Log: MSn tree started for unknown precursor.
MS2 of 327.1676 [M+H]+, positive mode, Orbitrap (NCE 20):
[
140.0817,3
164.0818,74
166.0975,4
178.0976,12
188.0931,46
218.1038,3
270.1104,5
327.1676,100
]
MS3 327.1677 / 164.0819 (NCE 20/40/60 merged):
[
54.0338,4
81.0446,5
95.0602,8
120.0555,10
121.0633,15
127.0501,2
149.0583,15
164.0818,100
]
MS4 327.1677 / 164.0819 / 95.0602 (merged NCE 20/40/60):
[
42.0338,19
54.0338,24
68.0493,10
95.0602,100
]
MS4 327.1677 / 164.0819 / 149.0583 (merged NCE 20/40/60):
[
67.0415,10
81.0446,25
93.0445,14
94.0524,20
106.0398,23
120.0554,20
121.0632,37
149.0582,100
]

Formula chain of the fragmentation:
C15H19N8O+, minus C7H9N5 gives C8H10N3O+, minus CH3 gives C7H7N3O+
Question: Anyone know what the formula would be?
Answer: C15H18N8O
Question: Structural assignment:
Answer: Cc1nnc2ccc(N3CC(N(C)c4nccn(C)c4=O)C3)nn12
